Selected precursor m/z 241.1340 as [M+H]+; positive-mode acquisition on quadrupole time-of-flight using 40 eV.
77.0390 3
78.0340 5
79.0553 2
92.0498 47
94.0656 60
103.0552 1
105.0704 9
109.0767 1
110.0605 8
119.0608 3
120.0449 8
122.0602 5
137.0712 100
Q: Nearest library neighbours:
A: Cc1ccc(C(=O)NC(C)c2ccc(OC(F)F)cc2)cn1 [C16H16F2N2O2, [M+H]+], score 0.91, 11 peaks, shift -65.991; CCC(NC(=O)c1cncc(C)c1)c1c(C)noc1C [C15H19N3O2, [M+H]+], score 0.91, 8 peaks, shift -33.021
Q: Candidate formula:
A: C15H16N2O
Q: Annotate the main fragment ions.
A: 137.0712 C7H9N2O+, 94.0656 C6H8N+, 92.0498 C6H6N+
Q: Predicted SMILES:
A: Cc1ccc(C(=O)NC(C)c2ccccc2)cn1
